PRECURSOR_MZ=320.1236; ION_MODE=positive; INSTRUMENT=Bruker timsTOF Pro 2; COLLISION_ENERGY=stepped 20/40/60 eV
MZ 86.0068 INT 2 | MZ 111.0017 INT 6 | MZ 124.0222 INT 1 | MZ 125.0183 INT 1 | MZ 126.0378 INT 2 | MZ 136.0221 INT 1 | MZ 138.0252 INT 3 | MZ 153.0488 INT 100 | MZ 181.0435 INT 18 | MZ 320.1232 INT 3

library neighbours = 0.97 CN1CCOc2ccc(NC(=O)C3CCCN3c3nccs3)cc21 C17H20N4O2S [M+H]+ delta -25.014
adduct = [M+H]+
neutral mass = 319.1155
candidate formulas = C16H18FN3OS (+2.7 ppm), C21H15F2N (-2.9 ppm), C14H22ClNO5 (-7.3 ppm); 47 CHNOPSFCl formulas within 10 ppm
formula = C16H18FN3OS
rdbe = 9
smiles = CN(Cc1cccc(F)c1)C(=O)C1CCCN1c1nccs1
